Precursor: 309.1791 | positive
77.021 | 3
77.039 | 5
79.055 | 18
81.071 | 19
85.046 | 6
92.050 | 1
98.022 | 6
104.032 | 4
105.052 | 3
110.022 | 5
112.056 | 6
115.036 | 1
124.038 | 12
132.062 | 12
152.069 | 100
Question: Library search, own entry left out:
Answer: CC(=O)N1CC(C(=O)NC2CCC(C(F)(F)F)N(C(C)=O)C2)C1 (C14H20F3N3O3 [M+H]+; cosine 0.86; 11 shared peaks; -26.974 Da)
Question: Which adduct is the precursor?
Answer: [M+H]+
Question: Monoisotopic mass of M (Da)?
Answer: 308.1712
Question: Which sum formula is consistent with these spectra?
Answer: C14H23F3N2O2
Question: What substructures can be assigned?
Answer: amide, secondary amine, piperidine, trifluoromethyl
Question: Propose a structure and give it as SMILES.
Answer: C(C)(=O)N1CC(NC2CCCOCC2)CCC1C(F)(F)F
Question: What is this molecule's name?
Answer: 1-{5-[(oxepan-4-yl)amino]-2-(trifluoromethyl)piperidin-1-yl}ethan-1-one
Question: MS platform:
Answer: Bruker timsTOF Pro 2
Question: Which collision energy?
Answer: 60 eV
Question: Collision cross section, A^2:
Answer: 168.2
